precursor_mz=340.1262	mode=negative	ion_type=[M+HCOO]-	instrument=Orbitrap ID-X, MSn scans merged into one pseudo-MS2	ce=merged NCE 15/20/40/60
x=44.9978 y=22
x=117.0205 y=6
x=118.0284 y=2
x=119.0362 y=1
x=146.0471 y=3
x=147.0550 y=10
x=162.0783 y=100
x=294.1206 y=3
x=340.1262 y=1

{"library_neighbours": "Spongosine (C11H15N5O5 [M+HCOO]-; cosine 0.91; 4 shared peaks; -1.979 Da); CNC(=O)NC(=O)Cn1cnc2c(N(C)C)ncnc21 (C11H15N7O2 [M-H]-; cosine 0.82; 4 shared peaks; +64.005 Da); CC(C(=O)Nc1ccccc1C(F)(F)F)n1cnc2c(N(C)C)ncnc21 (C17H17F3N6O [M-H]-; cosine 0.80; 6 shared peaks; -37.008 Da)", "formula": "C12H17N5O4", "name": "N6,N6-Dimethyladenosine", "smiles": "CN(C)c1ncnc2c1ncn2C1OC(CO)C(O)C1O"}
